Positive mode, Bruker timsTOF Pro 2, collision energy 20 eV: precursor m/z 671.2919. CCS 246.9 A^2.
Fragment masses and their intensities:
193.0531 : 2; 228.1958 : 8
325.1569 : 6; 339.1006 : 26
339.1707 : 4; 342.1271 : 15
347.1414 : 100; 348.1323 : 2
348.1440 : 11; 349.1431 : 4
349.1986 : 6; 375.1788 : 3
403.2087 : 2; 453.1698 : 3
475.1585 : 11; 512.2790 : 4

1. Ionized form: [2M+Na]+
2. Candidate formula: C16H24N2O3S
